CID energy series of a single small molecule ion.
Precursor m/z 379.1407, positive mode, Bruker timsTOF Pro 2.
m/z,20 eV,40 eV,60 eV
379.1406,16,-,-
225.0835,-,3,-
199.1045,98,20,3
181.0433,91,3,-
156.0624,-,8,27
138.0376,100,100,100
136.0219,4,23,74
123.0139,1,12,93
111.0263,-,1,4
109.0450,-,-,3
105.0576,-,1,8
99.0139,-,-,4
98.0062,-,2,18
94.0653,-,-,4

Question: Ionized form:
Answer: [M+H]+
Question: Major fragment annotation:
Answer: 199.1045 C10H13F2N2+, 181.0433 C8H9N2OS+, 156.0624 C8H8F2N+, 138.0376 C7H8NS+, 136.0219 C7H6NS+, 98.0062 C4H4NS+
Question: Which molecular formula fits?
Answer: C18H20F2N4OS
Question: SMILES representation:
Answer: O=C(NC(c1nccs1)C1CC1)N1CCN(c2cc(F)ccc2F)CC1
